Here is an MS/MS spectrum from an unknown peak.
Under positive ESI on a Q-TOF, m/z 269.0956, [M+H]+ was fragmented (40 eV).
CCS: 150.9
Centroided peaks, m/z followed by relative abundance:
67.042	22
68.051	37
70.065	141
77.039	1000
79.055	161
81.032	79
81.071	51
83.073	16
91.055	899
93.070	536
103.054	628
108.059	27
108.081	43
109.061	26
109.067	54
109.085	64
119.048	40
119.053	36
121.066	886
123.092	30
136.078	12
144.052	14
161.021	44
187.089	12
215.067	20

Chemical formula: C12H16N2O3S
SMILES: N#CCCCS(=O)(=O)N1CCCC1c1ccco1
